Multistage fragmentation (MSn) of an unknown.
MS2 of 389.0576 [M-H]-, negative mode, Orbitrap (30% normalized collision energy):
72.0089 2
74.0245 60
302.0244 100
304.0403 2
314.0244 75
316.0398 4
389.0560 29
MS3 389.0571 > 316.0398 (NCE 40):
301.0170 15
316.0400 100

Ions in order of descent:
C18H15Cl2N4O2- -(C2H3NO2)-> C16H12Cl2N3-
FORMULA: C18H16Cl2N4O2
SMILES: N1(C(=O)CO)CCc2[nH]c3c(Cl)c(Cl)cc(-c4ccc(N)nc4)c3c2C1
